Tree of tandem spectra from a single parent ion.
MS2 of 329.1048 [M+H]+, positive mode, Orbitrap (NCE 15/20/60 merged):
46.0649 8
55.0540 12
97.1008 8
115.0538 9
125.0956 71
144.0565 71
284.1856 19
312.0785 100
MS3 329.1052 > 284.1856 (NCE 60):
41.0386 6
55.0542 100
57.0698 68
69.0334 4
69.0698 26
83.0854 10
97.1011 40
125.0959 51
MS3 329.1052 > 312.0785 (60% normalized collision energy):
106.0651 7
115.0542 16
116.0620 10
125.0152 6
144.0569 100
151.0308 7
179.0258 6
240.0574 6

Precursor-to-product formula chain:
C18H18ClN2O2+ -(H3N)-> C18H15ClNO2+
{"formula": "C18H17ClN2O2", "smiles": "Cc1ccc(NC(=O)C2CC2c2ccc(Cl)cc2)cc1C(N)=O"}
